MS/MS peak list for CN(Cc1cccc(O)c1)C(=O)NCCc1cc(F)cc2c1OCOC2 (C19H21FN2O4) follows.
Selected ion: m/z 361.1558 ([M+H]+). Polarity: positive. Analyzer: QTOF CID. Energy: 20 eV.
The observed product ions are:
107.0499 11
138.0923 29
151.0558 6 C9H8FO+
168.0828 3 C9H11FNO+
194.0620 17 C10H9FNO2+
257.0977 8
274.1248 3
300.1030 3 C17H15FNO3+
314.1188 3 C18H17FNO3+
331.1458 100 C18H20FN2O3+
361.1566 4 C19H22FN2O4+
